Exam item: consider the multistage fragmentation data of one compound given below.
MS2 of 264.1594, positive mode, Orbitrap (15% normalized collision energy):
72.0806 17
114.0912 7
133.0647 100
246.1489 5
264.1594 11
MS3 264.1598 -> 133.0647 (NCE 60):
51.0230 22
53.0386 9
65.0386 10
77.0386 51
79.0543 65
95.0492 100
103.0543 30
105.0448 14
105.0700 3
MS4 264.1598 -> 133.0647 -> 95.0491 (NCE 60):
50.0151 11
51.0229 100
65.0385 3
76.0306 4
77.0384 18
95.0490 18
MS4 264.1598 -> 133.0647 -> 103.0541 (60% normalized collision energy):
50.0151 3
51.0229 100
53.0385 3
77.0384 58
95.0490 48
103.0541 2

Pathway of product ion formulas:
C15H22NO3+ -(C6H13NO2)-> C9H9O+ -(C3H2)-> C6H7O+
C15H22NO3+ -(C6H13NO2)-> C9H9O+ -(CH2O)-> C8H7+
Fragmented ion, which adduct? [M+H]+. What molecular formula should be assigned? C15H21NO3. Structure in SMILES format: CCc1ccc(C(=O)N(CCC(=O)O)C(C)C)cc1.
